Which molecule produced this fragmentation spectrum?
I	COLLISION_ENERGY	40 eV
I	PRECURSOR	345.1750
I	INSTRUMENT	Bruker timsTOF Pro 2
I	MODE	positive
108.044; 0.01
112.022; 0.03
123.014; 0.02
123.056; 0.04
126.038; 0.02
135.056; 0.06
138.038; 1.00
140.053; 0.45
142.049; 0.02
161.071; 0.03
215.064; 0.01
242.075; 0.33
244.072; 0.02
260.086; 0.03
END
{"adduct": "[M+H]+", "formula": "C18H24N4OS", "smiles": "Cc1csc(CCCNc2ncccc2C(=O)N2CCCCC2)n1"}
